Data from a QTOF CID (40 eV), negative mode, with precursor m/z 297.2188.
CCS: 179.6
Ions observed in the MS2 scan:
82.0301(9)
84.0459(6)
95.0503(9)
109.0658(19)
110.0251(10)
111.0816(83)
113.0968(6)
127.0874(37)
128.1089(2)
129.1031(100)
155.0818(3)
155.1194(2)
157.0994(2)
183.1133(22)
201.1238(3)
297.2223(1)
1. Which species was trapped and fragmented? [M-H]-
2. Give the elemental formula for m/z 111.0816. C7H11O-
3. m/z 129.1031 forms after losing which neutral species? C10H16O2
4. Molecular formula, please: C16H30N2O3
5. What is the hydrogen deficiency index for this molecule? 3
6. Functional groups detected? amide
7. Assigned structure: CC(C)CNC(=O)CNC(=O)C(C)OC1CCCC(C)C1
